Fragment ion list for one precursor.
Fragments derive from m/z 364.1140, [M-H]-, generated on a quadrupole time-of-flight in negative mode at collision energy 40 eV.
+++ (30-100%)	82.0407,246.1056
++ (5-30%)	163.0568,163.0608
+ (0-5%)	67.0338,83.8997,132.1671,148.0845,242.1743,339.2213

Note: [M-H]- assumed; M = 364.1140 + 1.0073 = 365.1213 Da.
formula_candidates=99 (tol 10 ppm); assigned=C17H20FN3O3S; error=+0.9 ppm; rdbe=9
With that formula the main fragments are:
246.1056 C13H13FN3O-, loss of C4H6O2S
163.0568 C10H8FO-, loss of C7H11N3O2S
82.0407 C3H4N3-, loss of C14H15FO3S
Fragment-to-structure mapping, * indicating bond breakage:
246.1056 *n1nccc1NC(=O)CC(C)c1ccc(F)cc1
163.0568 *C(=O)CC(C)c1ccc(F)cc1
82.0407 *Nc1ccnn1*
The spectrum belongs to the C17H20FN3O3S compound CC(CC(=O)Nc1ccnn1C1CCS(=O)(=O)C1)c1ccc(F)cc1.
